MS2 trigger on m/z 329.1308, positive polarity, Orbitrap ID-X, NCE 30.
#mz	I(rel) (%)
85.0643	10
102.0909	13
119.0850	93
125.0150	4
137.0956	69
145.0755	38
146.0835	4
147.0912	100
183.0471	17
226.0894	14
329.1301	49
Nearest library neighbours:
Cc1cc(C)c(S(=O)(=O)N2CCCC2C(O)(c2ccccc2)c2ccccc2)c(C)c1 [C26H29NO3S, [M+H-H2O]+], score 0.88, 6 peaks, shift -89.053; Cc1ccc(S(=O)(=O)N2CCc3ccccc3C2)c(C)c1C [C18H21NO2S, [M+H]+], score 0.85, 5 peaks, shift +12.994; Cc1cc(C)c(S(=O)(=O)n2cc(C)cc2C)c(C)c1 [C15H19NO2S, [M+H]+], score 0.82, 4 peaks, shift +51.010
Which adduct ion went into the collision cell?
[M+H]+
Monoisotopic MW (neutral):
328.1245
Formula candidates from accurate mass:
C18H20N2O2S (-3.1 ppm), C12H19F3N2O5 (-3.3 ppm), C10H22ClFN6OS (-4.0 ppm), C13H23F2O5P (-4.9 ppm); 30 CHNOPSFCl formulas within 5 ppm
What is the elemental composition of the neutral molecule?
C18H20N2O2S
Translate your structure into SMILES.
Cc1cc(C)c(S(=O)(=O)N2CCN=C2c2ccccc2)c(C)c1
